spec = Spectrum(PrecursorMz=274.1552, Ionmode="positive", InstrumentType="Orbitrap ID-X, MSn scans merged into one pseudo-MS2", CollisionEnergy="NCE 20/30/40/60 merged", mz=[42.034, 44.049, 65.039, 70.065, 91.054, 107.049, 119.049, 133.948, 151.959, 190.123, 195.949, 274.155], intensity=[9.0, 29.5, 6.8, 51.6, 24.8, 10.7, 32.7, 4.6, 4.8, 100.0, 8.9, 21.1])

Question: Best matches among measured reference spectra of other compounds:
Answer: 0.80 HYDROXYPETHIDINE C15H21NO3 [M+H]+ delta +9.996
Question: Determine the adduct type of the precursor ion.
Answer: [M+H]+
Question: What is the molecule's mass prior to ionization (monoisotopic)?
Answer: 273.1477
Question: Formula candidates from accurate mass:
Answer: C7H21ClFN7O (-0.3 ppm), C15H19N3O2 (+0.7 ppm), C12H20FN3O3 (-3.5 ppm), C10H20ClN7 (+3.9 ppm); 7 CHNOPSFCl formulas within 5 ppm
Question: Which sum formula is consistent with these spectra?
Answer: C15H19N3O2
Question: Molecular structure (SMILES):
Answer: c1cc(C2CCN(Cc3noc(C)n3)CC2)ccc1O
